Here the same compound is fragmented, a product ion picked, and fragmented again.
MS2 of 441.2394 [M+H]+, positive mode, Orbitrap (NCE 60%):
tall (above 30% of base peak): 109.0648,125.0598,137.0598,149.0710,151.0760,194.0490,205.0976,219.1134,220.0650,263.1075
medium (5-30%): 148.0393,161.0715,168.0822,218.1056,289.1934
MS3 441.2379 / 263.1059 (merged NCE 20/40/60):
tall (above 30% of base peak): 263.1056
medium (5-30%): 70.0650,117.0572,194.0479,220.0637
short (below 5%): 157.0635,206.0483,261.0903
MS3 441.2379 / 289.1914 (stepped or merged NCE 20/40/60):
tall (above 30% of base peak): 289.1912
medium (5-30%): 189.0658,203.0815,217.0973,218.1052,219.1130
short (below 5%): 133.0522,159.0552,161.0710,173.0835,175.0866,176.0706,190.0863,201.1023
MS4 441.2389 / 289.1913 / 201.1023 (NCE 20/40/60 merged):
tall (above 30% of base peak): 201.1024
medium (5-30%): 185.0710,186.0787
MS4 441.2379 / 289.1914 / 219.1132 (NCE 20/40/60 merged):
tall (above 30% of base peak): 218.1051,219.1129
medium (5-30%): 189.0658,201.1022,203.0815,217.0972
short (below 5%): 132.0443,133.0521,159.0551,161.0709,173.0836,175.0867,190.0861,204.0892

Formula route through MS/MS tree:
C25H33N2O5+, minus C8H8O3 gives C17H25N2O2+, minus C5H12O gives C12H13N2O+
C25H33N2O5+, minus C8H8O3 gives C17H25N2O2+, minus C5H10 gives C12H15N2O2+
Top-ranked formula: C25H32N2O5. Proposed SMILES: COc1cccc(OCC(=O)Nc2ccc3c(c2)N(CCC(C)C)C(=O)C(C)(C)CO3)c1.
